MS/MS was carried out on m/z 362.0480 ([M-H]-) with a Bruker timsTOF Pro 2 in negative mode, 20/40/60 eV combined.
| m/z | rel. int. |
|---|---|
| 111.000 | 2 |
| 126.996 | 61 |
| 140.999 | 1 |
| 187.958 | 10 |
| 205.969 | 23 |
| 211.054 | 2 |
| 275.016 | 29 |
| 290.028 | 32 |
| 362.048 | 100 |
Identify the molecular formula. C14H18ClNO6S
2D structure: CC(NS(=O)(=O)c1cc(Cl)ccc1OCC1CCOC1)C(=O)O
